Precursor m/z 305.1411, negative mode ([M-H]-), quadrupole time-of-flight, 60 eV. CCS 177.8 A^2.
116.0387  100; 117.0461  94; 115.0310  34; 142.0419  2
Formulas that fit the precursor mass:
C18H18N4O (+1.0 ppm), C16H23N2O2P (-4.4 ppm), C14H26O5S (-5.6 ppm), C15H24F2O2S (+6.1 ppm), C15H22N4OS (-10.0 ppm); 28 CHNOPSFCl formulas within 10 ppm
What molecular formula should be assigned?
C18H18N4O
What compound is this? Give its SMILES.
O=C(Nc1ccccc1N1CCCC1)c1ccc2[nH]cnc2c1
Name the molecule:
N-[2-(pyrrolidin-1-yl)phenyl]-1H-1,3-benzodiazole-5-carboxamide
